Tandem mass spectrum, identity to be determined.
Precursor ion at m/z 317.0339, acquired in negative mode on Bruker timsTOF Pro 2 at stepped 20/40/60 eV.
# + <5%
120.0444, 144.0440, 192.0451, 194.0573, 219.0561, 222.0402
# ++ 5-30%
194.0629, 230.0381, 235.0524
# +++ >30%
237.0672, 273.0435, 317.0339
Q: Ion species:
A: [M-H]-
Q: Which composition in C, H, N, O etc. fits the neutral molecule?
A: C15H11ClN2O4
Q: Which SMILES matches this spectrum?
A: Clc1ccc(NC(=O)c2cccc(C(N)=O)c2)cc1C(=O)O
